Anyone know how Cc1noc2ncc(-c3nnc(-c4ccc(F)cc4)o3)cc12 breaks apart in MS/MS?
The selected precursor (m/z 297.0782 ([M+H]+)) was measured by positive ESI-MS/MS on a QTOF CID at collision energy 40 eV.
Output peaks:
75.023:3[C6H3+] 78.033:3 95.029:44[C6H4F+] 105.045:3[C6H5N2+] 106.029:3 122.040:5 123.025:100 133.040:15 134.024:6 161.034:24 199.066:3 211.056:4
CCS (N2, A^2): 169.0
